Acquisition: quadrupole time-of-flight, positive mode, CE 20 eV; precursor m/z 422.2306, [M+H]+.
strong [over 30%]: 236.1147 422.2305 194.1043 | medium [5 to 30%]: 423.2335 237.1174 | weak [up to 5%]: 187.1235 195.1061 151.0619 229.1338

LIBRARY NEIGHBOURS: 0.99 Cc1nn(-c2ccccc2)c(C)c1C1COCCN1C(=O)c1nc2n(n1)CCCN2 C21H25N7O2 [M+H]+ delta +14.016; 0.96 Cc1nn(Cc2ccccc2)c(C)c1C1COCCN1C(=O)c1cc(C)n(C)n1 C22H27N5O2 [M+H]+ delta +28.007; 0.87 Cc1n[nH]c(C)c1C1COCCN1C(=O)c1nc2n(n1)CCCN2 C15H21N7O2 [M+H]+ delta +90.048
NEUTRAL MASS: 421.2226
CANDIDATE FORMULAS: C11H32FN9O5S (+0.5 ppm), C22H27N7O2 (+1.7 ppm), C12H33F2N9OS2 (+3.7 ppm), C16H32FN7O3S (-9.1 ppm), C24H36FNS2 (-9.5 ppm); 81 CHNOPSFCl formulas within 10 ppm
FORMULA: C22H27N7O2
FRAGMENTS: 236.1147 C10H14N5O2+, 194.1043 C8H12N5O+, 187.1235 C12H15N2+
SMILES: Cc1nn(Cc2ccccc2)c(C)c1C1COCCN1C(=O)c1nc2n(n1)CCCN2
